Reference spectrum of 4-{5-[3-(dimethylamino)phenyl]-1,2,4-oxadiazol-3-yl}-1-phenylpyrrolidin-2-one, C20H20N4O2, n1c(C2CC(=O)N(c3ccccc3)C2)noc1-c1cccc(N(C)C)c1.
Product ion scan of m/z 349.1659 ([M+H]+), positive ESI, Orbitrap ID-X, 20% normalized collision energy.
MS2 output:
106.0651 38
120.0809 3
148.0757 100
160.0757 8
216.1132 41
244.1080 54
289.1451 5
307.1555 12
349.1657 53
